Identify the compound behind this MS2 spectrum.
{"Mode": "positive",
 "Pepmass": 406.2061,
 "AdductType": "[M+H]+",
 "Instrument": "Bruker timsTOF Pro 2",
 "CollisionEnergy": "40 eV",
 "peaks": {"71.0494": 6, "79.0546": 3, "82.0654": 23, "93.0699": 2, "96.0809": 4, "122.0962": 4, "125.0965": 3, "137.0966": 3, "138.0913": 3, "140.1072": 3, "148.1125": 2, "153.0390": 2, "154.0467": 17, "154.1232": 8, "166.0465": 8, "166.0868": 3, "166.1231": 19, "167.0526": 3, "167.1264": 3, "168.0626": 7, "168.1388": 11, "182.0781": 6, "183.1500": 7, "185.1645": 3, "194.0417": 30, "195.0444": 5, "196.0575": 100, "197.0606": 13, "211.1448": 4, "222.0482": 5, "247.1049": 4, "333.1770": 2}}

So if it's [M+H]+, the molecule itself is 406.2061 - 1.0073 = 405.1988 Da.
With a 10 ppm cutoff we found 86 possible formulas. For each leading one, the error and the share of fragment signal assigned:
C17H26F3N5O3 +0.1 ppm, 88%
C18H31NO9 -2.6 ppm, 87%
C20H25F2N5O2 +2.9 ppm, 99%
best_formula=C20H25F2N5O2 ppm_error=+2.9 rdbe=10
Fragment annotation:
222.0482 C10H6F2N3O+, loss of C10H20N2O
183.1500 C10H19N2O+, loss of C10H7F2N3O
168.1388 C10H18NO+, loss of C10H8F2N4O
166.1231 C10H16NO+, loss of C10H10F2N4O
154.1232 C9H16NO+, loss of C11H10F2N4O
122.0962 C8H12N+, loss of C12H14F2N4O2
96.0809 C6H10N+, loss of C14H16F2N4O2
82.0654 C5H8N+, loss of C15H18F2N4O2
71.0494 C4H7O+, loss of C16H19F2N5O
Q: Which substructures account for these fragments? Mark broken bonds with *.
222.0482 *C(=O)c1nnn(-c2ccc(F)c(F)c2)c1C
183.1500 *N1CCC(C2OCCCC2N)CC1
166.1231 *C1CCCOC1C1CCN(*)CC1
82.0654 *C1CCN(*)CC1
Our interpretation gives 2-{1-[1-(3,4-difluorophenyl)-5-methyl-1H-1,2,3-triazole-4-carbonyl]piperidin-4-yl}oxan-3-amine (C20H25F2N5O2): Cc1c(C(=O)N2CCC(C3OCCCC3N)CC2)nnn1-c1ccc(F)c(F)c1
